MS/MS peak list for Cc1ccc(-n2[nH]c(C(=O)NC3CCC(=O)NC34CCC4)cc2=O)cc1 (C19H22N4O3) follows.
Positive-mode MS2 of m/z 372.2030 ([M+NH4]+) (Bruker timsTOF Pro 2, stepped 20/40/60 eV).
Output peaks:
103.019 | 0.14; 104.025 | 0.32 [C5H2N3+];
132.021 | 0.09; 213.066 | 1.00 [C12H9N2O2+];
245.091 | 0.06; 270.125 | 0.09 [C15H16N3O2+];
284.141 | 0.17 [C16H18N3O2+]; 301.167 | 0.39 [C16H21N4O2+];
327.145 | 0.36 [C17H19N4O3+]
